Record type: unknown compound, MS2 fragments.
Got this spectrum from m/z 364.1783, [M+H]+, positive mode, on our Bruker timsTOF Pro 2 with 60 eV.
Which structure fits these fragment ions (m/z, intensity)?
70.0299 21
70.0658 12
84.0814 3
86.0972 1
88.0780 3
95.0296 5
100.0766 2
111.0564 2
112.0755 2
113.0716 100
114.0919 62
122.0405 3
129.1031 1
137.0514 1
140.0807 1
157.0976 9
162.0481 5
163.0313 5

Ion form [M+H]+; neutral M computed as 364.1783 - 1.0073 = 363.1710.
Taking C17H22FN5O3 from the 53 candidates at 10 ppm (+1.0 ppm error, RDBE 9).
Diagnostic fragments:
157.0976 C7H13N2O2+, loss of C10H10FN3O
114.0919 C6H12NO+, loss of C11H11FN4O2
113.0716 C5H9N2O+, loss of C12H14FN3O2
70.0658 C4H8N+, loss of C13H15FN4O3
70.0299 C3H4NO+, loss of C14H19FN4O2
Candidate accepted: N(CCN1CCOCC1)C(=O)NC(C)c1nc(-c2cccc(F)c2)no1, C17H22FN5O3.
Note: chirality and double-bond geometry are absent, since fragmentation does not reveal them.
